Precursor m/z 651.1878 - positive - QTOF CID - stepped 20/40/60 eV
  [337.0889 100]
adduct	[2M+Na]+
formula	C13H13F3N4O2
